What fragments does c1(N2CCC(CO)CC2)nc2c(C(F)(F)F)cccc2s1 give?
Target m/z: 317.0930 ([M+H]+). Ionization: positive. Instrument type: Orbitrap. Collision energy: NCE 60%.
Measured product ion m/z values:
m/z 69.070 intensité 0.027 [C5H9+]; m/z 81.070 intensité 0.030 [C6H9+]; m/z 162.001 intensité 0.027; m/z 180.011 intensité 0.032; m/z 184.003 intensité 0.126 [C8H4F2NS+]; m/z 189.012 intensité 0.167; m/z 199.014 intensité 0.084 [C8H5F2N2S+]; m/z 207.022 intensité 0.463; m/z 211.014 intensité 0.100 [C9H5F2N2S+]; m/z 223.034 intensité 0.028; m/z 257.074 intensité 0.182 [C14H13N2OS+]; m/z 297.087 intensité 1.000 [C14H15F2N2OS+]
